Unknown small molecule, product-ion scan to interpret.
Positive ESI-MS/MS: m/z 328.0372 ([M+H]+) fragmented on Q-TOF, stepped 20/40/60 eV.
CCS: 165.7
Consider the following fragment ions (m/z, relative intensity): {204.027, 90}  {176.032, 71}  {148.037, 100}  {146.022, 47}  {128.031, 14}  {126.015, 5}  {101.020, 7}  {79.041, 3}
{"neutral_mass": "327.0289", "precursor_ion": "C13H9F3N3O2S+", "formula": "C13H8F3N3O2S", "rdbe": "10", "smiles": "O=c1c(C(F)(F)F)cccn1Cc1nc(-c2ccsc2)no1"}
